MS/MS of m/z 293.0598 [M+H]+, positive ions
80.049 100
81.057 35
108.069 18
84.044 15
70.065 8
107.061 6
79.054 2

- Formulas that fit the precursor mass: C13H12N2O4S (+2.6 ppm), C16H11F3S (-2.9 ppm), C9H16F3O3PS (+5.3 ppm), C6H15ClFN4O4P (+7.5 ppm); 61 CHNOPSFCl formulas within 10 ppm
- Which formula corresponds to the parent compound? C13H12N2O4S
- Contained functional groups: sulfonamide, benzene ring, pyridine
- Deduced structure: Cc1cncc(NS(=O)(=O)c2ccc3c(c2)OCO3)c1
- MS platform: Bruker timsTOF Pro 2
- Collision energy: 60 eV
- Collision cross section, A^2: 168.2
